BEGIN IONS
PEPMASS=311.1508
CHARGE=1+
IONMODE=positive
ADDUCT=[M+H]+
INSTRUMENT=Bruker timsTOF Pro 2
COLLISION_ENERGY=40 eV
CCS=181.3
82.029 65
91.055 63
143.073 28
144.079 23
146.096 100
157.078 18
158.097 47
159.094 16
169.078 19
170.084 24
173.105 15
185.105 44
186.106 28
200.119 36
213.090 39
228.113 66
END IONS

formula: C17H18N4O2
smiles: CCc1c(NC(=O)c2cc(C)no2)cnn1-c1cccc(C)c1
